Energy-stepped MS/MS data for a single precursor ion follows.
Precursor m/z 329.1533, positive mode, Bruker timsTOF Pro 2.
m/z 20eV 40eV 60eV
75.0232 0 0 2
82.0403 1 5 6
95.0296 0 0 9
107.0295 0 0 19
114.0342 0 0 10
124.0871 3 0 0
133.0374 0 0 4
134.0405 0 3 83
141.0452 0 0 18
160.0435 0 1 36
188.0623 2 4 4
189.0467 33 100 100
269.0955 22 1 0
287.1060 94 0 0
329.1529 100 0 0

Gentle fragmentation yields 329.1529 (C16H18FN6O+) as the main ion, while stronger fragmentation makes 189.0467 (C10H6FN2O+) the main ion.
Ion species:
[M+H]+
What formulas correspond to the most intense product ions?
287.1060 C13H12FN6O+, 269.0955 C13H10FN6+, 189.0467 C10H6FN2O+, 160.0435 C9H5FN2+, 141.0452 C9H5N2+
What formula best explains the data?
C16H17FN6O
Translate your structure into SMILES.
CC(C)n1cnnc1CNC(=O)c1ccn(-c2cccc(F)c2)n1
